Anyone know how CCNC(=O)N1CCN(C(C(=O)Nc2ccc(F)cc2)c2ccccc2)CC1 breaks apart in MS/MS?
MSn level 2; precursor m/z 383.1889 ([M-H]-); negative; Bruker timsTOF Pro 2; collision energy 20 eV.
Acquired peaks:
246.1599 (20, C14H20N3O-), 312.1523 (100, C18H19FN3O-), 312.1617 (18)
